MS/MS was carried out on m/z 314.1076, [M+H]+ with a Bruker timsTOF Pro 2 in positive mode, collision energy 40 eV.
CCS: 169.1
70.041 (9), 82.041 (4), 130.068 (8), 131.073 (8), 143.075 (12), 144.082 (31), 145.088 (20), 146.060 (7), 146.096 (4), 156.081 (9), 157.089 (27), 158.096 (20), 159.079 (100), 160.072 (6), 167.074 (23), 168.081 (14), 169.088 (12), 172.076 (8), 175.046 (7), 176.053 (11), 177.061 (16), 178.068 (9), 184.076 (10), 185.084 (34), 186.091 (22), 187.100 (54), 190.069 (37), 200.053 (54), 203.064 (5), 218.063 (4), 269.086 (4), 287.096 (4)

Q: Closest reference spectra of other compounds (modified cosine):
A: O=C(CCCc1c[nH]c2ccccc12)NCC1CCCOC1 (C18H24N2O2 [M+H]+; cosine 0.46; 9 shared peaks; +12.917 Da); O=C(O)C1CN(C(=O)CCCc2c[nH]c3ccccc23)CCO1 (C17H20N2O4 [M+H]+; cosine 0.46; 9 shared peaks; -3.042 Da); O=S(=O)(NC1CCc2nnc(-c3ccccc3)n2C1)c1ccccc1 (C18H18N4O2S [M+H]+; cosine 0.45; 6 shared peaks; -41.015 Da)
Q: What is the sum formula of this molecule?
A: C15H15N5OS
Q: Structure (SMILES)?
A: O=C(Cn1cncn1)Nc1nc2c3c(ccc2s1)CCCC3
